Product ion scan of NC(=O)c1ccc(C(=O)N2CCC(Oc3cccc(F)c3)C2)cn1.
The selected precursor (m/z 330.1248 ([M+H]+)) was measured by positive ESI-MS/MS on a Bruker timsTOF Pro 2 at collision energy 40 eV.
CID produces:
mz:188.0480 ab:1.00, mz:168.1019 ab:0.22, mz:226.0708 ab:0.21, mz:294.0878 ab:0.21 = C16H12N3O3+, mz:215.0516 ab:0.16, mz:168.0533 ab:0.09
Collision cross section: 257.2
